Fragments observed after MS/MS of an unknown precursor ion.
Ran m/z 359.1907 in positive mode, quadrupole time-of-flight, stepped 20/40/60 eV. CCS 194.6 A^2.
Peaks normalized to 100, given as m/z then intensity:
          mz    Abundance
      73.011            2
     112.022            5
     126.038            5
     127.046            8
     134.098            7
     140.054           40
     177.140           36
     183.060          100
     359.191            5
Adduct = [M+H]+
Neutral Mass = 358.1827
Precursor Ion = C19H27N4OS+
Fragments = 183.060 C8H11N2OS+, 177.140 C11H17N2+, 140.054 C7H10NS+, 134.098 C9H12N+, 127.046 C6H9NS+, 126.038 C6H8NS+, 112.022 C5H6NS+
Formula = C19H26N4OS
Rdbe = 9
Groups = aniline nitrogen, urea, benzene ring, piperazine, thiazole
Smiles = Cc1cnc(C(C)CNC(=O)N2CCN(c3ccccc3C)CC2)s1
